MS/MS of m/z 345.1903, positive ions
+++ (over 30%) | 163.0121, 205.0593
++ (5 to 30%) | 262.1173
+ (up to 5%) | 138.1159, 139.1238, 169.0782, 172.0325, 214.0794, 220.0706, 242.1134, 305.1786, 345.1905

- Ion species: [M+H]+
- Deduce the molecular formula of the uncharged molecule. C16H23F3N4O
- Which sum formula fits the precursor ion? C16H24F3N4O+
- Annotated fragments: 262.1173 C11H15F3N3O+, 220.0706 C8H9F3N3O+, 214.0794 C9H10F2N3O+, 205.0593 C8H8F3N2O+, 163.0121 C5H2F3N2O+
- Moieties: amide; tertiary amine; pyrrolidine; pyrazole; trifluoromethyl
- SMILES: CC(C)n1ncc(C(=O)N2CCCN3CCCC3C2)c1C(F)(F)F
- Instrument: Bruker timsTOF Pro 2
- Which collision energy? 40 eV
- Collision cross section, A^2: 177.5
